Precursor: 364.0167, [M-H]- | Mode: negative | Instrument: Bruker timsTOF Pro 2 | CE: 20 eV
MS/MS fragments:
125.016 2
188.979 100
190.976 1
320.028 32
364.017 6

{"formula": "C15H12ClN3O4S", "fragments": "320.028 C14H11ClN3O2S-; 188.979 C7H6ClO2S-", "smiles": "Cc1ccc(Cl)cc1S(=O)(=O)Nc1ccc2[nH]nc(C(=O)O)c2c1"}
